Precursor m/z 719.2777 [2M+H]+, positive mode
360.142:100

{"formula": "C17H20F3NO4", "groups": "carboxylic acid, amide, benzene ring, morpholine, trifluoromethyl", "smiles": "CC(CC(=O)N1CCOC(CC(=O)O)C1)c1ccccc1C(F)(F)F", "instrument": "Bruker timsTOF Pro 2", "collision_energy": "20 eV", "ccs": "245.5"}
